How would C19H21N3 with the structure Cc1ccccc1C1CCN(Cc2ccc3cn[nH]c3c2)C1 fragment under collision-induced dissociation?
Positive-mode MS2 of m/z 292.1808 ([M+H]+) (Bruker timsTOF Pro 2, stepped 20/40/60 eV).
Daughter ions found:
intense, over 30% | 131.0613 [C8H7N2+]
moderate, 5 to 30% | 77.0389 [C6H5+] 103.0549 [C8H7+] 104.0510 162.1286 [C11H16N+] 292.1815 [C19H22N3+]
faint, up to 5% | 160.1128 [C11H14N+]
CCS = 177.7
